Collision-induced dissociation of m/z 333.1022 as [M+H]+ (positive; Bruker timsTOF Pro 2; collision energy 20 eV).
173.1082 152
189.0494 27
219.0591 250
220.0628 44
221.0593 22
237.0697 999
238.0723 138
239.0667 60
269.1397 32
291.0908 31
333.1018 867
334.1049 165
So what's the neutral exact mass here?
332.0943
Best-fit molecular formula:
C15H16N4O3S
Major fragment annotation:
291.0908 C13H15N4O2S+; 237.0697 C11H13N2O2S+; 219.0591 C11H11N2OS+; 173.1082 C11H13N2+
Which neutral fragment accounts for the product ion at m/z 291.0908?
C2H2O
Calculate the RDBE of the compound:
10
Proposed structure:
Cc1nc(CS(=O)(=O)c2nccn2-c2cccc(C)c2C)no1
